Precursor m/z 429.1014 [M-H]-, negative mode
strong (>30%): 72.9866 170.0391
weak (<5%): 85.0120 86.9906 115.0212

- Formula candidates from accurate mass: C18H18F4N4O2S (0.0 ppm), C23H24ClO4P (-3.2 ppm), C11H21ClF5N6O2P (+3.4 ppm), C10H17ClF6N8O2 (+4.6 ppm), C15H17ClF6N6 (-4.8 ppm); 275 CHNOPSFCl formulas within 10 ppm
- Proposed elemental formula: C18H18F4N4O2S
- Tentative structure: O=C(NCC1(c2cc(F)cc(C(F)(F)F)c2)CC1)Nc1nnc(C2CCCO2)s1
- MS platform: Bruker timsTOF Pro 2
- Which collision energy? 60 eV
- Collision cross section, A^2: 204.9
